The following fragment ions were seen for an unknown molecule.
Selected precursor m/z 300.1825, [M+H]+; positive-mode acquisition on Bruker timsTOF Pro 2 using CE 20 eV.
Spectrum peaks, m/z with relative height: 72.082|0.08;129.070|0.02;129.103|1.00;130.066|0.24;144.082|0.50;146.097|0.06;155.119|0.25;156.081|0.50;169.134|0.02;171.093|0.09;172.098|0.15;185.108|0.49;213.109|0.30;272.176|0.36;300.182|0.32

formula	C16H21N5O
smiles	CC(C)NC(=O)CN1CCc2c(nnn2-c2ccccc2)C1
